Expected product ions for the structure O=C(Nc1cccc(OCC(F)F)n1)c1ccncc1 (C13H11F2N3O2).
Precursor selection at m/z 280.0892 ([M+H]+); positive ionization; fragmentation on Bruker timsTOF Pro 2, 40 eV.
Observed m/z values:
79.0422	85	C5H5N+
80.0500	60	C5H6N+
119.0246	15
137.0354	13	C6H5N2O2+
159.0793	10
173.0717	13
186.0670	100
187.0747	95
201.0481	48	C8H7F2N2O2+
214.0620	12	C11H8N3O2+
215.0694	25	C11H9N3O2+
252.0955	31	C12H12F2N3O+
